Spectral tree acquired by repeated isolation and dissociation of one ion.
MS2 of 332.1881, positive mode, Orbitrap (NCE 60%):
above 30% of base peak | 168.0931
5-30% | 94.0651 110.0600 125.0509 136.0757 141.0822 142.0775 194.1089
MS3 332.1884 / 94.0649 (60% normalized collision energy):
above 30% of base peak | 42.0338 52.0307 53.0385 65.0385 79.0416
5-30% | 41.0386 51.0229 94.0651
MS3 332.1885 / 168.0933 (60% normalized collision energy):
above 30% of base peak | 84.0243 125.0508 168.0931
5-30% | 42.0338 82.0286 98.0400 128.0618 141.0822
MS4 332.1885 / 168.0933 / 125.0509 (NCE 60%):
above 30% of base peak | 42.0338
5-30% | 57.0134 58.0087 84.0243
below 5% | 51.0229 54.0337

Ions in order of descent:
C17H23FN5O+, minus C11H15FN4O gives C6H8N+
C17H23FN5O+, minus C9H12N2O gives C8H11FN3+, minus C2H5N gives C6H6FN2+
Adduct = [M+H]+
Formula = C17H22FN5O
Smiles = N1(Cc2ccn(C)c(=O)c2)CCN(c2nc(C)nc(C)c2F)CC1
